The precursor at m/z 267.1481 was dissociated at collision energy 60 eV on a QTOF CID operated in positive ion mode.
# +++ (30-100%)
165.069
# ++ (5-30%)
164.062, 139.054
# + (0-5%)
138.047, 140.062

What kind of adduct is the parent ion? [M+H]+. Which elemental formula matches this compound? C17H18N2O. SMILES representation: CCNC(=O)CNC1c2ccccc2-c2ccccc21.
